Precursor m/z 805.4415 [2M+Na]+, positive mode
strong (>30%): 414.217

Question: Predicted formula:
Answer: C24H29N3O2
Question: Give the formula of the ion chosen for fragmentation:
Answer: C48H58N6NaO4+
Question: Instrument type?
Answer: Bruker timsTOF Pro 2
Question: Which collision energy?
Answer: 40 eV
Question: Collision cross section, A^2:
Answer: 286.2
